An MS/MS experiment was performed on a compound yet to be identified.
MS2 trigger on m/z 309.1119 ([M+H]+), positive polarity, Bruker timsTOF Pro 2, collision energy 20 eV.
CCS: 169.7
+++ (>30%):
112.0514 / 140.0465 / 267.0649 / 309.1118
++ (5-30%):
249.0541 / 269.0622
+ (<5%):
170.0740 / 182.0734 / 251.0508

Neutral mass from [M+H]+: 309.1119 - 1.0073 = 308.1046 Da.
Elemental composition C14H17ClN4O2 (+2.0 ppm, RDBE 8), picked from 54 formulas within 10 ppm.
Fragment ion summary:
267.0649 C11H12ClN4O2+, loss of propene (C3H6)
249.0541 C11H10ClN4O+, loss of C3H8O
112.0514 C4H6N3O+, loss of C10H12ClNO
Substructure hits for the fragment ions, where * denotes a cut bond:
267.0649 *N(C(=O)Cn1ncn(C)c1=O)c1ccc(Cl)cc1
112.0514 *Cn1ncn(C)c1=O
Our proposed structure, CC(C)N(C(=O)Cn1ncn(C)c1=O)c1ccc(Cl)cc1, matches the formula C14H17ClN4O2.
